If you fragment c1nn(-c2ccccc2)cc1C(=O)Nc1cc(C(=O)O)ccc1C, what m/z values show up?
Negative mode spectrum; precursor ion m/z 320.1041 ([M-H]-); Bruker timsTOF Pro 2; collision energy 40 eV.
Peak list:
strong (>30%): 143.0617 116.0508 92.0512
medium (5-30%): 130.0657 106.0665
